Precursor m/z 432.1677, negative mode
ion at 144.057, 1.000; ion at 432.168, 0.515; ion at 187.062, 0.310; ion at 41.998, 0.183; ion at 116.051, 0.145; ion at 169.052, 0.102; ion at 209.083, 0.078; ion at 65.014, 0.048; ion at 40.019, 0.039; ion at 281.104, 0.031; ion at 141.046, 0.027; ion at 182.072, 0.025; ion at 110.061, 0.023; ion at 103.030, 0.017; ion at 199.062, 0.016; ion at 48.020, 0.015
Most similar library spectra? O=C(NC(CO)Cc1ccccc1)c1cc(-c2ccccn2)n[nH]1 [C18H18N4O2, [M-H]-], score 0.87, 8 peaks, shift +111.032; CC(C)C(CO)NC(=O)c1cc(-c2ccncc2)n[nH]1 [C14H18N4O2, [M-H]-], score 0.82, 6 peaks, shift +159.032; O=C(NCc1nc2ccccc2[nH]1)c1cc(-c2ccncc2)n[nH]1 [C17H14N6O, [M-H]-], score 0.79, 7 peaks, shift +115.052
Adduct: [M-H]-
Formulas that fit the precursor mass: C23H23N5O4 (-0.1 ppm), C20H27ClF3N3O2 (+1.4 ppm), C25H30Cl2FN (+2.4 ppm), C20H29F2NO5S (+3.5 ppm); 76 CHNOPSFCl formulas within 5 ppm
Molecular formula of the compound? C23H23N5O4
Substructure-indicative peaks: 41.998 = cyanate
Tentative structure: O=C(NCc1ccc2c(c1)OCO2)C1CCCN(C(=O)c2cc(-c3ccncc3)n[nH]2)C1
Identify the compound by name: N-[(2H-1,3-BENZODIOXOL-5-YL)METHYL]-1-[5-(PYRIDIN-4-YL)-1H-PYRAZOLE-3-CARBONYL]PIPERIDINE-3-CARBOXAMIDE
Instrument: Orbitrap ID-X, MSn scans merged into one pseudo-MS2
Collision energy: merged NCE 20/40/45/60
